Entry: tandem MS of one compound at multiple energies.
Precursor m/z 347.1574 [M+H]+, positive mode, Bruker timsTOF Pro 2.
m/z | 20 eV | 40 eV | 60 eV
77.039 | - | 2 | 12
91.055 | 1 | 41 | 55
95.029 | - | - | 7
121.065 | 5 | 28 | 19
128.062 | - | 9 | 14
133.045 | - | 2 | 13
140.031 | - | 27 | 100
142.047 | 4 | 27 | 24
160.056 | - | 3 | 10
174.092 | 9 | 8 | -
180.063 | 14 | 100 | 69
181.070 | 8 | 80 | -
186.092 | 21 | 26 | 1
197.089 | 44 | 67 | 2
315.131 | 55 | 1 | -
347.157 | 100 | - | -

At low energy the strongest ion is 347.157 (C19H21F2N2O2+), but at high energy 140.031 (C7H4F2N+) outgrows it.
1. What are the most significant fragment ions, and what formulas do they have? 315.131 C18H17F2N2O+, 197.089 C10H11F2N2+, 181.070 C10H9F2N+, 180.063 C10H8F2N+, 142.047 C7H6F2N+, 140.031 C7H4F2N+, 133.045 C9H6F+, 121.065 C8H9O+
2. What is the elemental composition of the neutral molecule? C19H20F2N2O2
3. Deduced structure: COC(C(=O)NC1CCN(c2ccc(F)cc2F)C1)c1ccccc1
